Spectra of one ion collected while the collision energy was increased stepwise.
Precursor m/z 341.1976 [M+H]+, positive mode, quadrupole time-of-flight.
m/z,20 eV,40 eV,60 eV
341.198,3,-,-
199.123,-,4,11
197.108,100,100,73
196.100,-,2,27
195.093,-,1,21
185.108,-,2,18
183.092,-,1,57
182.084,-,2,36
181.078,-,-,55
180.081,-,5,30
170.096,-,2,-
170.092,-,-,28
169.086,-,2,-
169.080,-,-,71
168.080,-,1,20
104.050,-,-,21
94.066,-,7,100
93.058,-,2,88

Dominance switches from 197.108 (C13H13N2+) to 94.066 (C6H8N+) across the collision energy range.
1. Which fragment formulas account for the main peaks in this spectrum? 199.123 C13H15N2+, 197.108 C13H13N2+, 196.100 C13H12N2+, 195.093 C13H11N2+, 185.108 C12H13N2+, 183.092 C12H11N2+, 182.084 C12H10N2+, 181.078 C12H9N2+
2. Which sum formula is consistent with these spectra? C19H24N4O2
3. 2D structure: C(c1ccc(N(C)c2ccccc2)nc1)N1CC(OC)CC1C(N)=O
4. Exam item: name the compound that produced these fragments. (2S,4S)-4-methoxy-1-({6-[methyl(phenyl)amino]pyridin-3-yl}methyl)pyrrolidine-2-carboxamide
